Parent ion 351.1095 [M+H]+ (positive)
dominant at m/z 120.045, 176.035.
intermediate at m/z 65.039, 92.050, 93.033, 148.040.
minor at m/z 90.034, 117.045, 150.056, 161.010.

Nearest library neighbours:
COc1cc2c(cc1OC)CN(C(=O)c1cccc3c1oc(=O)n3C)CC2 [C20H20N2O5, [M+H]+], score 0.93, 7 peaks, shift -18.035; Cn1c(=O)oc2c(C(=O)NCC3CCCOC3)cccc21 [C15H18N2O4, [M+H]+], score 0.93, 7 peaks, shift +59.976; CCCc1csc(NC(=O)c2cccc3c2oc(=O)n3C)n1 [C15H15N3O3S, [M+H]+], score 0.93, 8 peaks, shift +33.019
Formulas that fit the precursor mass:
C18H14N4O4 (+2.1 ppm), C14H20ClFN2O5 (-6.4 ppm), C10H16ClF5N6 (-6.5 ppm), C16H24Cl2O4 (-8.4 ppm); 102 CHNOPSFCl formulas within 10 ppm
Molecular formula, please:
C18H14N4O4
Annotated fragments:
176.035 C9H6NO3+; 148.040 C8H6NO2+; 120.045 C7H6NO+; 92.050 C6H6N+; 90.034 C6H4N+
State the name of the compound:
3-methyl-N-[3-(5-methyl-1,2,4-oxadiazol-3-yl)phenyl]-2-oxo-2,3-dihydro-1,3-benzoxazole-7-carboxamide
What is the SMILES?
Cc1nc(-c2cccc(NC(=O)c3cccc4c3oc(=O)n4C)c2)no1
MS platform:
Bruker timsTOF Pro 2
Energy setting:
60 eV
Collision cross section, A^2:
184.9
